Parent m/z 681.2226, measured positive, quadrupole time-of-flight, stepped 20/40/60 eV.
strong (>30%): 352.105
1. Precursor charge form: [2M+Na]+
2. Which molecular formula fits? C20H15N3O2
3. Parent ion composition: C40H30N6NaO4+
4. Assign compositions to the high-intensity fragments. 352.105 C20H15N3NaO2+
